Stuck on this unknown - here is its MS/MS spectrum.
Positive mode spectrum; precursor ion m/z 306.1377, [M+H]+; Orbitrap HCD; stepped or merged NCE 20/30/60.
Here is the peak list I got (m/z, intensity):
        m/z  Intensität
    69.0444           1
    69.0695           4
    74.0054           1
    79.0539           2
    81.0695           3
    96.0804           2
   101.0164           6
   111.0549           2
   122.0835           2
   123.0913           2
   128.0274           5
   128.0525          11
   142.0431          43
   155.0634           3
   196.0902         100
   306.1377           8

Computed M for [M+H]+: 306.1377 - 1.0073 = 305.1304
Neutral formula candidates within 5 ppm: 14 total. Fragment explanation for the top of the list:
C11H17F2N5O3 +1.6 ppm, 89%
C14H19N5OS -2.0 ppm, 100%
C8H18F3N5O4 -2.2 ppm, 83%
Best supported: C14H19N5OS, mass error -2.0 ppm, RDBE 8.
Interpreting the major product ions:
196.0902 C9H14N3S+, loss of C5H6N2O
142.0431 C5H8N3S+, loss of C9H12N2O
128.0274 C4H6N3S+, loss of C10H14N2O
101.0164 C3H5N2S+, loss of C11H15N3O
69.0695 C5H9+, loss of C9H11N5OS
Likely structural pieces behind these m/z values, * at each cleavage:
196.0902 *CC1CCCN(c2nc(C)ns2)C1
101.0164 *c1nc(C)ns1
Assigned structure Cc1cnc(OCC2CCCN(c3nc(C)ns3)C2)nc1; molecular formula C14H19N5OS.
